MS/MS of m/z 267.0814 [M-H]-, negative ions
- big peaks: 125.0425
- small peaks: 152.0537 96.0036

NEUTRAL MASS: 268.0882
FORMULA: C12H16N2O3S
PRECURSOR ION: C12H15N2O3S-
FRAGMENTS: 152.0537 C8H10NS-, 96.0036 C5H4S-
GROUPS: carboxylic acid; amide; thiazole
SMILES: CC(NC(=O)c1scnc1C1CCCC1)C(=O)O
NAME: (2S)-2-[(4-cyclopentyl-1,3-thiazol-5-yl)formamido]propanoic acid
INSTRUMENT: Bruker timsTOF Pro 2
COLLISION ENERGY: 40 eV
CCS: 233.7
